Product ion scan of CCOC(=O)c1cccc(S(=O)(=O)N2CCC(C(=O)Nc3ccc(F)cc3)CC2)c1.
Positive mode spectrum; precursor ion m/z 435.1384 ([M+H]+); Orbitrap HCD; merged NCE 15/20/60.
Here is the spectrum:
65.0383/10 [C5H5+]|68.0492/3 [C4H6N+]|75.0227/3 [C6H3+]|82.0649/23 [C5H8N+]|83.0727/4 [C5H9N+]|93.0333/5 [C6H5O+]|95.0489/2 [C6H7O+]|98.0599/3 [C5H8NO+]|103.0177/5 [C7H3O+]|111.0439/14|121.0283/100 [C7H5O2+]|139.0390/3|139.0754/5|167.0705/29|177.0662/29|213.0223/6|242.0482/28 [C10H12NO4S+]|296.0953/79 [C14H18NO4S+]|324.0901/52 [C15H18NO5S+]|435.1385/7 [C21H24FN2O5S+]
